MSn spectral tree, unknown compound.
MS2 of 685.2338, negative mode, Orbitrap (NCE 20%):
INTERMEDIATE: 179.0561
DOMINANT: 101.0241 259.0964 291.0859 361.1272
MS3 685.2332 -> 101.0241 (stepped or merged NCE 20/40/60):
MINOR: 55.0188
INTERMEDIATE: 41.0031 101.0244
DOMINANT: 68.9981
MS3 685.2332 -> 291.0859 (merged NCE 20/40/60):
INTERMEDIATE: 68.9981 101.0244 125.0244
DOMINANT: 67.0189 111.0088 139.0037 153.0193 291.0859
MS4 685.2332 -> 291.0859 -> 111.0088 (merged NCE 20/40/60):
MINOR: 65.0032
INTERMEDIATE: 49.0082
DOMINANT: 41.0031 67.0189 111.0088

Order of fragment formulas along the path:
C31H41O17- -(C27H36O14)-> C4H5O3-
C31H41O17- -(C16H26O11)-> C15H15O6- -(C10H12O3)-> C5H3O3-
adduct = [M-H]-
formula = C31H42O17
class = Terpene glycosides
np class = Terpenoids / Monoterpenoids / Secoiridoid monoterpenoids
smiles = CC=C1C(OC2OC(COC3OC(CO)C(O)C(O)C3O)C(O)C(O)C2O)OC=C(C(=O)OC)C1CC(=O)OCCc1ccc(O)cc1
name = Excelside b
main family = Oleaceae
